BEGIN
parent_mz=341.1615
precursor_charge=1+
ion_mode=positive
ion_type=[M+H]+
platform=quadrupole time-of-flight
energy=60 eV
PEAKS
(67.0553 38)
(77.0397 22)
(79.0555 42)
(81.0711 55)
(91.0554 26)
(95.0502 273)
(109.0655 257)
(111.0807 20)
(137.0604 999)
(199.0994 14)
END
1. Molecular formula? C18H20N4O3
2. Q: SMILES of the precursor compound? Cc1oc(C)c(C(=O)Nc2cccc(OCCn3cncn3)c2)c1C
3. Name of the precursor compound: 2,4,5-trimethyl-N-{3-[2-(1H-1,2,4-triazol-1-yl)ethoxy]phenyl}furan-3-carboxamide
